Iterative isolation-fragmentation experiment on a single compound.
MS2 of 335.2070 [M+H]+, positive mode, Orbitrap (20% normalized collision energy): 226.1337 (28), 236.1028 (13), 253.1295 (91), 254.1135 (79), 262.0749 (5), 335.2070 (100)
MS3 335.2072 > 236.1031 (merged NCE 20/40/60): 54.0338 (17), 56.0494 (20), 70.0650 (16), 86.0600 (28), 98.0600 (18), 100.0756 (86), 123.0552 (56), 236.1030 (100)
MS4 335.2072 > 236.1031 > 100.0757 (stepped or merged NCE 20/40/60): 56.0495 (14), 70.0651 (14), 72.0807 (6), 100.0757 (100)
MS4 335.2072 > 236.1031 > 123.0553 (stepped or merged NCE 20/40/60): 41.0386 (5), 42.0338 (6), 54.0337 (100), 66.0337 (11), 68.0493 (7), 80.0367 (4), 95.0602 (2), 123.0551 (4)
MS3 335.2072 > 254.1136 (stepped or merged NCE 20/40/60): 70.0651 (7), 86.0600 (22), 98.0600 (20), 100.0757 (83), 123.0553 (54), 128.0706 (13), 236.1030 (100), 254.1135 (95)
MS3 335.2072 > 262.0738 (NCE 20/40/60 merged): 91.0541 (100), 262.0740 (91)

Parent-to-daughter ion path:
C17H27N4O3+ -(C6H13N)-> C11H14N3O3+ -(C6H4N2O2)-> C5H10NO+
C17H27N4O3+ -(C6H13N)-> C11H14N3O3+ -(C5H7NO2)-> C6H7N2O+
formula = C17H26N4O3
smiles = N1(C(=O)c2cc(C)n(CC(=O)NC3CCCCC3)n2)CCOCC1
